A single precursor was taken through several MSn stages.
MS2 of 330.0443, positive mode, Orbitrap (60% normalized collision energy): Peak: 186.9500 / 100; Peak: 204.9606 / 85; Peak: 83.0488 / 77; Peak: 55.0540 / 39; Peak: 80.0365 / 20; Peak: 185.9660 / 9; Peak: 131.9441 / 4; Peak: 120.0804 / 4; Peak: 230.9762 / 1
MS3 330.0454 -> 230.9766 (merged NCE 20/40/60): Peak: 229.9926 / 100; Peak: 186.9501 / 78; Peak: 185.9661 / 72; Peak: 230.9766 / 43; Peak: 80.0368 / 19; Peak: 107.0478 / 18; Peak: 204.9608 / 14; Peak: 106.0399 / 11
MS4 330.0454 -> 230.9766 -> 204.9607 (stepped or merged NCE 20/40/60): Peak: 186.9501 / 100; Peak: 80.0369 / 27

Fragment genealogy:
C12H17BrN3O3+ -(C5H9NO)-> C7H8BrN2O2+ -(C2H2)-> C5H6BrN2O2+
ADDUCT: [M+H]+
FORMULA: C12H16BrN3O3
SMILES: Cn1cc(Br)c(C(=O)N2CCOC3(CCOC3)C2)n1
